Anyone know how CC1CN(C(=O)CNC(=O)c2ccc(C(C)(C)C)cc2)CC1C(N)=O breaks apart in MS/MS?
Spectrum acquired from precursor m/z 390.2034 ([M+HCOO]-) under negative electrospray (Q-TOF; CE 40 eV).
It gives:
| m/z | Int. | label |
| ----- | ----- | ----- |
| 99.020 | 3 | C3H3N2O2- |
| 127.088 | 4 | C6H11N2O- |
| 172.113 | 3 | C12H14N- |
| 190.124 | 4 | C12H16NO- |
| 216.103 | 32 | C13H14NO2- |
| 233.130 | 100 | C13H17N2O2- |
| 273.162 | 3 | C16H21N2O2- |
| 299.179 | 2 | C18H23N2O2- |
| 301.191 | 5 | C18H25N2O2- |
| 326.187 | 4 | C19H24N3O2- |
| 344.197 | 29 | C19H26N3O3- |
